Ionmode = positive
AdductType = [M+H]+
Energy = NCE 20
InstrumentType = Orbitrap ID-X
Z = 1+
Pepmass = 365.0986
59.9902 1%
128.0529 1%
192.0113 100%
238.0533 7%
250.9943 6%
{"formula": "C17H20N2O3S2", "smiles": "CCOC(=O)c1c(-c2ccco2)csc1NC(=S)NC1CCCC1"}
